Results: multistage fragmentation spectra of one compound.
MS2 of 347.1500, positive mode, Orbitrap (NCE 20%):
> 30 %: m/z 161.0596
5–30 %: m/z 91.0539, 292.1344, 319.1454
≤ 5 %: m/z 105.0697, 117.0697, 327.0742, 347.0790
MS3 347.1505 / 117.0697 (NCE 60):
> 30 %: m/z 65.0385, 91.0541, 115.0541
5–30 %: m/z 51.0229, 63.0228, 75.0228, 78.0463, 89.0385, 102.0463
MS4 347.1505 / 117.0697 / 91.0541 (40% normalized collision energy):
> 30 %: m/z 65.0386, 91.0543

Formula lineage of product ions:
C20H19N4O2+, minus C11H10N4O2 gives C9H9+, minus C2H2 gives C7H7+
Note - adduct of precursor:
[M+H]+
Formula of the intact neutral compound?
C20H18N4O2
Structural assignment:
Cc1ccc2c(Cn3nnnc3CCc3ccccc3)cc(=O)oc2c1
